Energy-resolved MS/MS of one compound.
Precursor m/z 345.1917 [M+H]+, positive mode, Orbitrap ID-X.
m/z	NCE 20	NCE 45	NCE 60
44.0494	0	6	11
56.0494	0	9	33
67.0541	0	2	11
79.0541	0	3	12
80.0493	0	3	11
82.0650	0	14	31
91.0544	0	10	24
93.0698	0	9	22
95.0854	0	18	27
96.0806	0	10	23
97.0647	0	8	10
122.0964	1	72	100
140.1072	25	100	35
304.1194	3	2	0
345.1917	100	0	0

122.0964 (C8H12N+) becomes the base peak at high energy, while 345.1917 (C18H25N4O3+) holds that role at low energy.
- Give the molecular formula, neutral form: C18H24N4O3
- Top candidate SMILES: CC1(c2cccc(NC(=O)CCC3CCNCC3)c2)NC(=O)NC1=O
